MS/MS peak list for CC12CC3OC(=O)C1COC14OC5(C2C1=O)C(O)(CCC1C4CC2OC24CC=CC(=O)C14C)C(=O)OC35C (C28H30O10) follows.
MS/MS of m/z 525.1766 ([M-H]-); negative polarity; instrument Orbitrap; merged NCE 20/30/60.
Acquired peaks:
123.044 34
129.019 35
135.045 100
149.096 29
193.086 68
246.059 33
497.182 64
